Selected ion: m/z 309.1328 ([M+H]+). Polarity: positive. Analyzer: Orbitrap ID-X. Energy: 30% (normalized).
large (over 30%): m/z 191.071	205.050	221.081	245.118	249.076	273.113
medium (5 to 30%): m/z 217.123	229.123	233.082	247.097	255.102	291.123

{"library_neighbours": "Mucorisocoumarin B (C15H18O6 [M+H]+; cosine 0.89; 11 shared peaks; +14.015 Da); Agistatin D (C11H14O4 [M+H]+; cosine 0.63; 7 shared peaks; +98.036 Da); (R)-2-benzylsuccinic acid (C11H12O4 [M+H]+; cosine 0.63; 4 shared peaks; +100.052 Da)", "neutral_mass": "308.1260", "candidate_formulas": "C10H13FN10O (-0.8 ppm), C16H20O6 (-1.5 ppm), C15H15F3N4 (+2.1 ppm), C13H12N10 (+2.9 ppm), C17H21FO2S (+2.9 ppm); 17 CHNOPSFCl formulas within 5 ppm", "formula": "C16H20O6", "neutral_losses": "H4O2 (two waters) to 273.113", "rdbe": "7", "smiles": "COc1cc(OC)c2c(=O)oc(CC(O)CC(C)O)cc2c1"}
